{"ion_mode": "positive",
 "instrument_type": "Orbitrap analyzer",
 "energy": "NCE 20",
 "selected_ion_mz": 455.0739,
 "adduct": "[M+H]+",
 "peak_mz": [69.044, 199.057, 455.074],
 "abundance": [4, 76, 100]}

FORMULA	C24H20Cl2N2OS
FRAGMENTS	199.057 C13H11S+; 69.044 C3H5N2+
SMILES	c1cc(COC(Cn2ccnc2)c2ccc(Cl)cc2Cl)ccc1Sc1ccccc1
NAME	Fenticonazole
